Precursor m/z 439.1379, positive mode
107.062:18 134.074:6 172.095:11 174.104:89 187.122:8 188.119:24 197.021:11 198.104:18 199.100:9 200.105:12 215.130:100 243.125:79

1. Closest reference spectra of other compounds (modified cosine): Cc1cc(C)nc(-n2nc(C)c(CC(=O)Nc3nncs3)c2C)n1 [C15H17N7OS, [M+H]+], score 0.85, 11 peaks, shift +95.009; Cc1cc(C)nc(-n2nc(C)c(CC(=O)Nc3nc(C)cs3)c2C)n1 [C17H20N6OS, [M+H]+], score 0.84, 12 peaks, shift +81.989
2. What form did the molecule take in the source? [M+H]+
3. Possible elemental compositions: C16H23F5O8 (-1.6 ppm), C21H22N6OS2 (+2.2 ppm), C13H23F4N4O6P (+3.4 ppm), C15H25Cl2FN8S (+5.1 ppm), C19H24Cl2N6O2 (-7.2 ppm); 267 CHNOPSFCl formulas within 10 ppm
4. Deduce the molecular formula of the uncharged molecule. C21H22N6OS2
5. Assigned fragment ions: 243.125 C13H15N4O+; 215.130 C12H15N4+; 198.104 C12H12N3+; 107.062 C6H7N2+
6. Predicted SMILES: Cc1cc(C)nc(-n2nc(C)c(CC(=O)Nc3nc(-c4ccc(C)s4)cs3)c2C)n1
7. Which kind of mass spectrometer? Bruker timsTOF Pro 2
8. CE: 60 eV
9. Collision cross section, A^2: 213.7
